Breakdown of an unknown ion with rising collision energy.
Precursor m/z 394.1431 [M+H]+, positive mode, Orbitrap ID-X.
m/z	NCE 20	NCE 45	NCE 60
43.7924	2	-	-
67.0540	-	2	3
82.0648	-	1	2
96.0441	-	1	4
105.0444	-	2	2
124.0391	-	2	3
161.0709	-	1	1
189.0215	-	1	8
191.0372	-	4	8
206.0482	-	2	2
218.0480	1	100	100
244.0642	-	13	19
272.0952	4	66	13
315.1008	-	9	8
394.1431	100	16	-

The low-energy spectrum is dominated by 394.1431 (C21H21ClN5O+), the high-energy spectrum by 218.0480 (C11H9ClN3+).
Question: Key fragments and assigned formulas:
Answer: 272.0952 C15H15ClN3+; 244.0642 C13H11ClN3+; 218.0480 C11H9ClN3+
Question: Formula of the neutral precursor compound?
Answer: C21H20ClN5O
Question: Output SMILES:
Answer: O=C(NC1CCN(c2ccc(-c3ccccc3Cl)nn2)CC1)c1ccccn1
